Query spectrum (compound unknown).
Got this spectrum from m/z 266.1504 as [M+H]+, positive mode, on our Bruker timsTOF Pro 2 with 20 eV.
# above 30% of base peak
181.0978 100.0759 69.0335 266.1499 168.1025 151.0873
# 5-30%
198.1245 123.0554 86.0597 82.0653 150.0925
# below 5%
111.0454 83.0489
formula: C13H19N3O3
smiles: c1(CC)noc(C2(NC(=O)C3CC3)CCOCC2)n1
